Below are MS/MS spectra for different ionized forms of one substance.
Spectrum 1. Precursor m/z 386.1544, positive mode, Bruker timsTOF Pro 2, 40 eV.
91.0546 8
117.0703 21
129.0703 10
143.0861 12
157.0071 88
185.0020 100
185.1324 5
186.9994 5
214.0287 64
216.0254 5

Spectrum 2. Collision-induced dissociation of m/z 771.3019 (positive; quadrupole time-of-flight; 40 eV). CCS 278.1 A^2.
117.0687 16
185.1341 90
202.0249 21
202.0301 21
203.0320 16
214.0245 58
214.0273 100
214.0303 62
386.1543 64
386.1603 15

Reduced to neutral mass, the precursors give 385.1471 from 386.1544 as [M+H]+; 385.1473 from 771.3019 as [2M+H]+.
Question: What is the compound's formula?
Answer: C20H23N3O3S
Question: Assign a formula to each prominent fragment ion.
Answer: from the [M+H]+ precursor, 185.0020 C6H5N2O3S+, 157.0071 C5H5N2O2S+, 143.0861 C11H11+, 129.0703 C10H9+, 117.0703 C9H9+
Question: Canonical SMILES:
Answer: c1cc(S(N)(=O)=O)cnc1C(=O)N1CC2(CCCCC2)C1c1ccccc1
